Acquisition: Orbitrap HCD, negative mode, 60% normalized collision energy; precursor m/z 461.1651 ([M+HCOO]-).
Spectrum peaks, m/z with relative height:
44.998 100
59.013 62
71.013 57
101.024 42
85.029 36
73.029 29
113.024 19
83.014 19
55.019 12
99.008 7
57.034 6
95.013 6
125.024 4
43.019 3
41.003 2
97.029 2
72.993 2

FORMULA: C19H28O10
NAME: hydrangeifolin I
SMILES: CC1OC(OCC2OC(OCc3ccccc3)C(O)C(O)C2O)C(O)C(O)C1O
